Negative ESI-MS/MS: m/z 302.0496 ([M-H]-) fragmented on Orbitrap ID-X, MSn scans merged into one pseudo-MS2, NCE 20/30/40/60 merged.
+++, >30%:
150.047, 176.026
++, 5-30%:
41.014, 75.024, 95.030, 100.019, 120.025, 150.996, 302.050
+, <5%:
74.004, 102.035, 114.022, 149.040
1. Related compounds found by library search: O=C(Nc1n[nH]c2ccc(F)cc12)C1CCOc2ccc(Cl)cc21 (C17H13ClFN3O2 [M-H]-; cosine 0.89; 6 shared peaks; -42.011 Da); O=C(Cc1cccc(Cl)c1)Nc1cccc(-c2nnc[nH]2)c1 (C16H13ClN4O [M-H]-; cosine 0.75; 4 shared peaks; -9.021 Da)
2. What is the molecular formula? C15H11ClFN3O
3. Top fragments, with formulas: 176.026 C8H3FN3O-; 150.996 C8H4ClO-; 150.047 C7H5FN3-; 120.025 C7H3FN-; 100.019 C7H2N-
4. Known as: EDJ-MED-c8e7a002-13
5. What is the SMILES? O=C(Cc1cccc(Cl)c1)Nc1n[nH]c2cccc(F)c12
